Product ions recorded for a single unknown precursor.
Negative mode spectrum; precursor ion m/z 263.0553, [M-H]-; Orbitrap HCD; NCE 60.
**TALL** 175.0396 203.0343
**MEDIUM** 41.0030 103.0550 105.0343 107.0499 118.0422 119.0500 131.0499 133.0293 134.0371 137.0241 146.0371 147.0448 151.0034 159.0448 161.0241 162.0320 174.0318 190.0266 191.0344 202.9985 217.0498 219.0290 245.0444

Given [M-H]-, one obtains M = 263.0553 + 1.0073 = 264.0626 Da.
Q: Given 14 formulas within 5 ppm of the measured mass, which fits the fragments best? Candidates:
C7H13N4O5P +0.8 ppm, 97%
C5H15F2N4O2PS +1.7 ppm, 99%
C13H12O6 -3.1 ppm, 100%
Fragment-based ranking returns C13H12O6; error = -3.1 ppm, RDBE = 8.
Sub-formulas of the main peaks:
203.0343 C11H7O4-, loss of C2H4O2
190.0266 C10H6O4-, loss of C3H5O2
175.0396 C10H7O3-, loss of C3H4O3
174.0318 C10H6O3-, loss of C3H5O3
161.0241 C9H5O3-, loss of C4H6O3
159.0448 C10H7O2-, loss of C3H4O4
147.0448 C9H7O2-, loss of C4H4O4
134.0371 C8H6O2-, loss of C5H5O4
131.0499 C9H7O-, loss of C4H4O5
Fragment-to-structure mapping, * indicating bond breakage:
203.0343 *Cc1oc2cc(O)c(O)cc2c(=O)c1C*
The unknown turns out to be Penialidin F; its formula is C13H12O6 and its SMILES is OC1(C)Cc2oc3cc(O)c(O)cc3c(=O)c2CO1.
Identify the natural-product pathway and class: Polyketides / Chromanes
